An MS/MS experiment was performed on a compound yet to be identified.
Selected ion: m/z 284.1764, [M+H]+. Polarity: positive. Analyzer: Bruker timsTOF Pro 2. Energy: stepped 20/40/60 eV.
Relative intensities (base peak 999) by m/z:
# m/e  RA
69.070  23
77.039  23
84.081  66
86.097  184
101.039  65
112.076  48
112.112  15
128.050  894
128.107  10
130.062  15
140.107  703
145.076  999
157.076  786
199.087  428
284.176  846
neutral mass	283.1685
precursor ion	C17H22N3O+
formula	C17H21N3O
groups	amide, aniline nitrogen, benzene ring, pyridine, piperidine
smiles	O=C(CCNc1ccc2ccccc2n1)N1CCCCC1
